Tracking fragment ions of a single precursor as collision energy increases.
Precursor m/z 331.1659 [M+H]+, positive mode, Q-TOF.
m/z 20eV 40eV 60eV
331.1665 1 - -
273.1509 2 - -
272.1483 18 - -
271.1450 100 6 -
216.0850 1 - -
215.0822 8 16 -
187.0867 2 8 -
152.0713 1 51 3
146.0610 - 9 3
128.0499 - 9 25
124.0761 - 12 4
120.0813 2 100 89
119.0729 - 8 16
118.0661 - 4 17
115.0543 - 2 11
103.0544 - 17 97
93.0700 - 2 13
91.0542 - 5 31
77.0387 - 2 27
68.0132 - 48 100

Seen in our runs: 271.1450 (C16H19N2O2+) tops the low-energy scan, 68.0132 (C3H2NO+) tops the high-energy scan.
{"formula": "C18H22N2O4", "smiles": "CCC(C)c1cc(C(=O)NC(Cc2ccccc2)C(=O)OC)on1", "name": "methyl (2S)-2-{[3-(butan-2-yl)-1,2-oxazol-5-yl]formamido}-3-phenylpropanoate"}
